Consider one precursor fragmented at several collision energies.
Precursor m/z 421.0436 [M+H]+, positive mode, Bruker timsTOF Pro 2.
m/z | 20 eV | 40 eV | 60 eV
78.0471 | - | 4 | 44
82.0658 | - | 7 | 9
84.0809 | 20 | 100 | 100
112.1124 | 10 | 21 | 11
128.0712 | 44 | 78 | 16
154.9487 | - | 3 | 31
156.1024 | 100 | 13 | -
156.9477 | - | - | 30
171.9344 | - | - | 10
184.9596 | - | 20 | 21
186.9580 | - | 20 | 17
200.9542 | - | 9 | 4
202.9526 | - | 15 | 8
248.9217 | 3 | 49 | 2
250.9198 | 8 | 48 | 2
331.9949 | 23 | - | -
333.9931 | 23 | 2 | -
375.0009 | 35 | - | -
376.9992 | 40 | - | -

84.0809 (C5H10N+) becomes the base peak at high energy, while 156.1024 (C8H14NO2+) holds that role at low energy.
Which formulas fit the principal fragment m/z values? 375.0009 C13H16BrN2O4S+; 331.9949 C12H15BrNO3S+; 248.9217 C7H6BrO3S+; 184.9596 C7H6BrO+; 156.1024 C8H14NO2+; 154.9487 C6H4Br+; 128.0712 C6H10NO2+; 112.1124 C7H14N+. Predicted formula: C15H21BrN2O5S. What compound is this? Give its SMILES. CCOC(=O)N1CCC(NS(=O)(=O)c2ccc(OC)c(Br)c2)CC1. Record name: ethyl 4-(3-bromo-4-methoxybenzenesulfonamido)piperidine-1-carboxylate.
